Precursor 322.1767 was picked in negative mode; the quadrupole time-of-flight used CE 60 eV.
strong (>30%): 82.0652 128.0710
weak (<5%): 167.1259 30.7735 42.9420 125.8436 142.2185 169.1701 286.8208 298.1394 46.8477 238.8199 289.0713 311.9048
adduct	[M-H]-
neutral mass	323.1845
formula	C16H25N3O4
smiles	CC(C)(C)c1noc(CCCC(=O)N2CCCC2CC(=O)O)n1
